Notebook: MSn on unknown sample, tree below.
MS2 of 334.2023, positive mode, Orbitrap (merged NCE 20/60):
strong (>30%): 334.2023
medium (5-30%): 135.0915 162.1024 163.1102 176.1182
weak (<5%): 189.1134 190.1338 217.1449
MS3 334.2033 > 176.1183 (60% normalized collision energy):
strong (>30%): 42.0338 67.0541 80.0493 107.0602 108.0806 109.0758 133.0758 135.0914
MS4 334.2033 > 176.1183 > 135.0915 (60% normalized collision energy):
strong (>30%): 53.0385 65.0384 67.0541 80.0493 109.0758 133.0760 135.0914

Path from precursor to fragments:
C20H24N5+ -(C10H10N2)-> C10H14N3+ -(C2H3N)-> C8H11N2+
In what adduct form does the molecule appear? [M+H]+. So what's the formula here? C20H23N5. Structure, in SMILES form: C(c1ccc(C#N)cc1)N1CCN(c2nc(C)nc3c2CCC3)CC1.
